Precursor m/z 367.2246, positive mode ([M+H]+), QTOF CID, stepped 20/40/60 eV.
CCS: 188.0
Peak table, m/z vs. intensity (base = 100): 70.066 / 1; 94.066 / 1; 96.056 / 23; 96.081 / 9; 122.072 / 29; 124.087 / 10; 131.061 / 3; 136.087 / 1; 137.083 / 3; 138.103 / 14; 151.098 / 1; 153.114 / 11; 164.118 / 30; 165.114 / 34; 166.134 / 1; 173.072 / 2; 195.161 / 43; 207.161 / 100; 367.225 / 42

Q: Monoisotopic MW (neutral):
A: 366.2168
Q: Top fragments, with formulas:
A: 207.161 C11H19N4+; 195.161 C10H19N4+; 165.114 C8H13N4+
Q: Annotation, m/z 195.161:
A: C10H19N4+
Q: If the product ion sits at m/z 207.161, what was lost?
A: C9H8N2O
Q: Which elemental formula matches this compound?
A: C20H26N6O
Q: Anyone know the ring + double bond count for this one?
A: 11
Q: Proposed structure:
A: CC(C)n1cnnc1C1CCCN(CCc2nc(-c3ccccc3)no2)C1
Q: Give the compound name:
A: 1-[2-(3-phenyl-1,2,4-oxadiazol-5-yl)ethyl]-3-[4-(propan-2-yl)-4H-1,2,4-triazol-3-yl]piperidine
